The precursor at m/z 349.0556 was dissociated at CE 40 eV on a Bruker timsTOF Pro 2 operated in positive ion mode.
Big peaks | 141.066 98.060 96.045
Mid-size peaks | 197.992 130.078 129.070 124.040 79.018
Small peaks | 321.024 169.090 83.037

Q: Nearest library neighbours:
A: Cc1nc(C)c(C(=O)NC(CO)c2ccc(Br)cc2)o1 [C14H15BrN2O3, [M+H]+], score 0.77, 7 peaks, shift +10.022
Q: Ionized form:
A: [M+H]+
Q: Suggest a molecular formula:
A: C16H17BrN2O2
Q: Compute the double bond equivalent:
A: 9
Q: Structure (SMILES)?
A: CCc1ncoc1C(=O)NC1(c2ccccc2Br)CCC1
